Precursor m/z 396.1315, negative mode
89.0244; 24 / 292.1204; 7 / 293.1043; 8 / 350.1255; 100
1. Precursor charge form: [M+HCOO]-
2. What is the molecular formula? C18H17N5O3
3. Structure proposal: NC(=O)COc1ccc(C(=O)NCc2ccnc(-n3ccnc3)c2)cc1
4. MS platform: Orbitrap ID-X
5. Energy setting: NCE 20
